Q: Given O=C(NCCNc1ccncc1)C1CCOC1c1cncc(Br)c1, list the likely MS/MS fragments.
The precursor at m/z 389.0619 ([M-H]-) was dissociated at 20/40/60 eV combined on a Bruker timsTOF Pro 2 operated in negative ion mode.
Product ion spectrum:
<peak_mz>78.9183 93.0457 136.0866 159.0567 173.0716 197.9537 359.0520 389.0632</peak_mz>
<RelativeIntensity>24 16 17 6 3 5 100 48</RelativeIntensity>
<annotation>"Br-" "C5H5N2-" "C7H10N3-" "C9H7N2O-" "C10H9N2O-" "" "C16H16BrN4O-" "C17H18BrN4O2-"</annotation>
Ion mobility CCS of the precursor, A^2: 185.5
